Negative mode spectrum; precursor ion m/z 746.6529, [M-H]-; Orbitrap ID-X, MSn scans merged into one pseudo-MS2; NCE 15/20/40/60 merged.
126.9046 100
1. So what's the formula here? C14H8I4O4
2. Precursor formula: C14H7I4O4-
3. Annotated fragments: 126.9046 I-
4. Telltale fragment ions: 126.9046 = iodide
5. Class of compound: Benzene and substituted derivatives / Diphenylethers
6. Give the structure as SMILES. O=C(O)Cc1cc(I)c(Oc2cc(I)c(O)c(I)c2)c(I)c1
7. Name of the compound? Tetrac
